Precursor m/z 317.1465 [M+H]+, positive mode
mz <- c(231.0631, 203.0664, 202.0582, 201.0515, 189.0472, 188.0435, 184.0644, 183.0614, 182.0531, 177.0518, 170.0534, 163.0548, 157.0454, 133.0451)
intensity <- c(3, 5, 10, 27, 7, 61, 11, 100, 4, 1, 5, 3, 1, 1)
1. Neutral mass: 316.1387
2. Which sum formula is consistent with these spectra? C18H18F2N2O
3. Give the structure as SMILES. Cc1cc(F)ccc1-c1ccc(C(=O)N2CCC(N)C2)cc1F
4. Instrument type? Bruker timsTOF Pro 2
5. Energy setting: 60 eV
6. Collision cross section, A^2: 178.0
